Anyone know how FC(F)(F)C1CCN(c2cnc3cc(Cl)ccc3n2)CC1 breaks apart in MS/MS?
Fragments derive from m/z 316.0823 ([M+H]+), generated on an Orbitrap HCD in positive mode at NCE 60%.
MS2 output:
316.0819  81 [C14H14ClF3N3+]
314.0664  87
286.0353  20 [C12H8ClF3N3+]
276.0699  15 [C14H12ClFN3+]
256.0634  14 [C14H11ClN3+]
204.0322  20 [C10H7ClN3+]
192.0320  34 [C9H7ClN3+]
180.0322  40 [C8H7ClN3+]
179.0243  20 [C8H6ClN3+]
165.0213  100 [C8H6ClN2+]
163.0057  46 [C8H4ClN2+]
152.0679  26 [C6H9F3N+]
138.0104  15
97.0447  27 [C6H6F+]
77.0196  13 [C3H3F2+]
